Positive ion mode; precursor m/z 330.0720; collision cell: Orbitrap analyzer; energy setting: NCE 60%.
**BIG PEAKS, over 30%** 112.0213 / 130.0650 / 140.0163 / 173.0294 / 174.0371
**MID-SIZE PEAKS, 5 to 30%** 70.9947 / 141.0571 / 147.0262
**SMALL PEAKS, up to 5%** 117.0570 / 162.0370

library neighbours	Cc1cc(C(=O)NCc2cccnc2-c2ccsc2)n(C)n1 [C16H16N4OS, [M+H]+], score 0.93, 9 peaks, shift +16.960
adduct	[M+H]+
formula	C16H15N3OS2
fragments	174.0371 C10H8NS+, 173.0294 C10H7NS+, 140.0163 C6H6NOS+, 112.0213 C5H6NS+
groups	amide, pyridine, thiophene, thiazole
smiles	Cc1nc(C)c(C(=O)NCc2cccnc2-c2cccs2)s1
